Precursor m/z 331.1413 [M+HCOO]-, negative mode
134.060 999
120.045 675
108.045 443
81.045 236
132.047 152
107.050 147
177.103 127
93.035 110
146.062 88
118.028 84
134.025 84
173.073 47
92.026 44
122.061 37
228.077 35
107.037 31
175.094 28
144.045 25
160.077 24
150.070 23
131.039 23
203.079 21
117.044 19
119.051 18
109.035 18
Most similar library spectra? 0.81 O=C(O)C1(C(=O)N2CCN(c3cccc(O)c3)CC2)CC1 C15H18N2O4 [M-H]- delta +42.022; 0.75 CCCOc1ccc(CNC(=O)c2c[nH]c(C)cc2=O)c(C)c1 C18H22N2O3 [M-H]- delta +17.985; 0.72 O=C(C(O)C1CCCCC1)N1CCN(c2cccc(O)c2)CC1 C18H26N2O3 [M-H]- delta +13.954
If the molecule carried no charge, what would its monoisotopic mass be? 286.1430
Molecular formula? C15H18N4O2
Key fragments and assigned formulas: 177.103 C10H13N2O-; 134.060 C8H8NO-; 132.047 C8H6NO-; 120.045 C7H6NO-; 108.045 C6H6NO-; 107.050 C7H7O-; 93.035 C6H5O-; 81.045 C4H5N2-
Putative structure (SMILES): Cn1cc(C(=O)N2CCN(c3cccc(O)c3)CC2)cn1
Library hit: 3-[4-(1-methyl-1H-pyrazole-4-carbonyl)piperazin-1-yl]phenol
Instrument: Bruker timsTOF Pro 2
CE: 60 eV
CCS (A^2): 256.6
